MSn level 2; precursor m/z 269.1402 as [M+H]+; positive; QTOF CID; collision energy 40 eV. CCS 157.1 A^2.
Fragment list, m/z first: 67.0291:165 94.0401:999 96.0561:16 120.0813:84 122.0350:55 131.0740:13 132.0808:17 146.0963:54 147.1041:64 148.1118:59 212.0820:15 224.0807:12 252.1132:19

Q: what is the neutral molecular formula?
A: C15H16N4O
Q: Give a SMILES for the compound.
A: c1cnc(N)c(C(=O)N2CCCc3ccc(C)cc32)n1
